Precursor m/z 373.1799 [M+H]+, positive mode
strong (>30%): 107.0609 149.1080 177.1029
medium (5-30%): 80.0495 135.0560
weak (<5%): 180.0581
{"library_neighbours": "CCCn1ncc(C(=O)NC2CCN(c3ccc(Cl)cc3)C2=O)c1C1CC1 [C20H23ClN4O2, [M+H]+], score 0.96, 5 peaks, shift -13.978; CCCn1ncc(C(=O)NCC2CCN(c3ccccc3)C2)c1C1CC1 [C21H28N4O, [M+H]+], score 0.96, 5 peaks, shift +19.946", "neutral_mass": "372.1717", "candidate_formulas": "C20H25ClN4O (+2.5 ppm), C16H33ClO5S (-3.0 ppm), C15H22F6N4 (-6.0 ppm), C13H30FN4O3PS (-9.1 ppm); 79 CHNOPSFCl formulas within 10 ppm", "formula": "C20H25ClN4O", "groups": "amide; aniline nitrogen; benzene ring; pyrrolidine; pyrazole; aryl chloride", "smiles": "CCCn1ncc(C(=O)NC2CCN(c3cccc(Cl)c3)C2)c1C1CC1", "instrument": "Bruker timsTOF Pro 2", "collision_energy": "40 eV", "ccs": "196.2"}
